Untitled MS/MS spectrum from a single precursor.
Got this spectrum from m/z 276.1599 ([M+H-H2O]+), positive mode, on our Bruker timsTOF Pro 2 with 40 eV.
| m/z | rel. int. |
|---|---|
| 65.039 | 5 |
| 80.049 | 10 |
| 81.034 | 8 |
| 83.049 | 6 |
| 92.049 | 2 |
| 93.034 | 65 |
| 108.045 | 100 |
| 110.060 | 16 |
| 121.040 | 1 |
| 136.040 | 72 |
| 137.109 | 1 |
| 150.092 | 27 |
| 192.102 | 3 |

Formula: C16H23NO4
Rdbe: 6
Groups: carboxylic acid, amide, benzene ring
Smiles: CCC(C)Oc1cccc(NC(=O)CC(C)(C)C(=O)O)c1
